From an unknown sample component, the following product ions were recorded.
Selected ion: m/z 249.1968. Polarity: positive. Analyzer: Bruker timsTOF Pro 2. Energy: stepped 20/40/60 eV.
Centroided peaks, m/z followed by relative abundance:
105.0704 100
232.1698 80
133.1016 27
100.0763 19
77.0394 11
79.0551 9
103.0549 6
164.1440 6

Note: [M+H]+ assumed; M = 249.1968 - 1.0073 = 248.1895 Da.
Accurate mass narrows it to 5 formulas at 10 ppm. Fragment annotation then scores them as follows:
C12H25FN2O2 -1.9 ppm, 38%
C15H24N2O +2.7 ppm, 100%
C13H29O2P -4.0 ppm, 0%
C8H21FN8 +8.9 ppm, 44%
Fragment-based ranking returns C15H24N2O; error = +2.7 ppm, RDBE = 5.
Identify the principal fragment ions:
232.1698 C15H22NO+, loss of ammonia (H3N)
164.1440 C11H18N+, loss of C4H7NO
133.1016 C10H13+, loss of C5H12N2O
105.0704 C8H9+, loss of C7H16N2O
103.0549 C8H7+, loss of C7H18N2O
100.0763 C5H10NO+, loss of C10H15N
79.0551 C6H7+, loss of C9H18N2O
77.0394 C6H5+, loss of C9H20N2O; phenyl
Observed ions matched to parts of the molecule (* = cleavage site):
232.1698 *CCCC(=O)N(C)C(C)Cc1ccc(C)cc1
164.1440 *N(C)C(C)Cc1ccc(C)cc1
133.1016 *C(C)Cc1ccc(C)cc1
105.0704 *Cc1ccc(C)cc1
Annotation: Cc1ccc(CC(C)N(C)C(=O)CCCN)cc1, C15H24N2O
